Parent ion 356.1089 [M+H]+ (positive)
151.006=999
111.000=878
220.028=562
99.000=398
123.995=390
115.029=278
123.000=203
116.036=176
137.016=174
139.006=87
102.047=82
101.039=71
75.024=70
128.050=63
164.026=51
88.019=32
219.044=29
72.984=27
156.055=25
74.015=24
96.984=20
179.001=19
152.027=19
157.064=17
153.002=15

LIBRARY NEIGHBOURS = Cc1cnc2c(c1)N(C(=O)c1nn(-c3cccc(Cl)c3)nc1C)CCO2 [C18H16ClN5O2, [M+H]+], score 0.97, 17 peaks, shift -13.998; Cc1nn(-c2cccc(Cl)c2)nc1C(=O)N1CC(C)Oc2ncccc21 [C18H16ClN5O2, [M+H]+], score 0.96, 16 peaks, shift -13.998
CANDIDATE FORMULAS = C10H22ClN7OS2 (+0.1 ppm), C15H16ClF2N5O (+1.3 ppm), C12H22NO9P (-4.5 ppm), C15H21F4NS2 (-9.9 ppm); 91 CHNOPSFCl formulas within 10 ppm
FORMULA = C15H16ClF2N5O
RDBE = 9
SMILES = N1CCN(C(=O)c2nn(-c3cccc(Cl)c3)nc2C)C(C(F)F)C1
NAME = 1-[2-(3-chlorophenyl)-5-methyl-2H-1,2,3-triazole-4-carbonyl]-2-(difluoromethyl)piperazine
INSTRUMENT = Bruker timsTOF Pro 2
COLLISION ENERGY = 60 eV
CCS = 189.0
